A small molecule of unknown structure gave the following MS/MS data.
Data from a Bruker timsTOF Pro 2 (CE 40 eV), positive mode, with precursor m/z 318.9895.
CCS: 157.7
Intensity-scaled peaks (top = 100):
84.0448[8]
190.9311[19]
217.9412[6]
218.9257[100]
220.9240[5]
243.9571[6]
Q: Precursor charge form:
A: [M+H]+
Q: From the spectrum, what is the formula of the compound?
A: C11H9BrF2N2O2
Q: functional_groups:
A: amide, lactam, benzene ring, aryl fluoride, aryl bromide
Q: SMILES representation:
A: O=C(NC1CCNC1=O)c1cc(F)cc(Br)c1F
